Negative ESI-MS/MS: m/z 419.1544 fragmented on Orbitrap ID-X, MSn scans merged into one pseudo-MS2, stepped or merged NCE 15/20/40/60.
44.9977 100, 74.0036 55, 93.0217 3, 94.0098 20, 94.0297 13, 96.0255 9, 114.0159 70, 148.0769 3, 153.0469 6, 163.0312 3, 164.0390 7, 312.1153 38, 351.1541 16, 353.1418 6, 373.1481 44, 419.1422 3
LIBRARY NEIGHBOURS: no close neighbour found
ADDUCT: [M+HCOO]-
CANDIDATE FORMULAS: C14H32ClN2O3PS (+0.6 ppm), C23H28Cl2 (-1.6 ppm), C19H20F2N4O2 (+2.0 ppm), C11H25ClF2N8S (-4.7 ppm); 49 CHNOPSFCl formulas within 5 ppm
FORMULA: C19H20F2N4O2
FRAGMENTS: 373.1481 C19H19F2N4O2-, 114.0159 C5H2F2N-, 94.0297 C5H4NO-, 94.0098 C5HFN-, 74.0036 C5N-
NEUTRAL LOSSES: CH2O2 (formic acid from the adduct) to 373.1481
GROUPS: urea, pyridine, piperidine, aryl fluoride
SMILES: c1ccc(=O)n2c1C1CC(CN(C(=O)NC(C)c3c(F)cncc3F)C1)C2
